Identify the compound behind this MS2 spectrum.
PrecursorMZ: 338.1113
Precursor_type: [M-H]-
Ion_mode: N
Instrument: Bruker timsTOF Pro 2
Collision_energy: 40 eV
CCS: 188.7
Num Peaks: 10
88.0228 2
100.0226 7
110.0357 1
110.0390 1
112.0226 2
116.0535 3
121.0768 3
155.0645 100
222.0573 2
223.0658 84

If [M-H]- is correct, the neutral compound is 338.1113 + 1.0073 = 339.1186 Da.
formula_candidates=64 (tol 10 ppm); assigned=C14H21N5OS2; error=-0.5 ppm; rdbe=7
Diagnostic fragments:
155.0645 C7H11N2S-, loss of C7H9N3OS
100.0226 C4H6NS-, loss of C10H14N4OS
The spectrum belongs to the C14H21N5OS2 compound CCCCc1nnc(NC(=O)N(C)Cc2cnc(CC)s2)s1.
